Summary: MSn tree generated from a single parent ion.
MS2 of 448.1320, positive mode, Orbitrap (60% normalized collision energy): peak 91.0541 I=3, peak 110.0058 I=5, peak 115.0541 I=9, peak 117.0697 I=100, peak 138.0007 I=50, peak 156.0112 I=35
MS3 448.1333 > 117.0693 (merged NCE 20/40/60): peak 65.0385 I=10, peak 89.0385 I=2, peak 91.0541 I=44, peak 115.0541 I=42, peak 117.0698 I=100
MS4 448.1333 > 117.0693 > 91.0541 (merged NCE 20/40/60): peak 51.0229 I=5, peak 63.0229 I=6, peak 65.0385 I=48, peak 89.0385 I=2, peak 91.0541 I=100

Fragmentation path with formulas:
C24H22N3O4S+ -(C15H13N3O4S)-> C9H9+ -(C2H2)-> C7H7+
- Which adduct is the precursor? [M]+
- Formula: C24H22N3O4S+
- Molecular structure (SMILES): COc1ccccc1N1C(=O)C2SC=CC2=[N+](CC(=O)NC2CCc3ccccc32)C1=O
